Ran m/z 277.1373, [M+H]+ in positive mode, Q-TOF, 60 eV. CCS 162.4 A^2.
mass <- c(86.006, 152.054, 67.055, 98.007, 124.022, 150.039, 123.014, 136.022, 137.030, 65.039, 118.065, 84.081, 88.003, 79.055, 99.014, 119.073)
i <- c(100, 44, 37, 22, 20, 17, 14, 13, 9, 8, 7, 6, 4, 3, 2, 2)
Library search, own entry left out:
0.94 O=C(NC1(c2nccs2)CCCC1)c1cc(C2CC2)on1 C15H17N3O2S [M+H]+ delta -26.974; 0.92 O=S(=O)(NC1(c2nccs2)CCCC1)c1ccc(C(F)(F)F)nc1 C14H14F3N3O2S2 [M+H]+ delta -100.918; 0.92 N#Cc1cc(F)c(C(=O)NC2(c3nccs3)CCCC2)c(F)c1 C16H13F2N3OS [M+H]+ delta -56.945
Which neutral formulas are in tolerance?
C9H19F3N2O4 (+1.2 ppm), C15H20N2OS (+1.4 ppm), C10H15F3N6 (-3.6 ppm), C7H19ClF2N6O (+8.4 ppm); 22 CHNOPSFCl formulas within 10 ppm
Predicted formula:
C15H20N2OS
Unsaturation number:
7
Top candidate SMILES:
O=C(CC1C=CCC1)NC1(c2nccs2)CCCC1
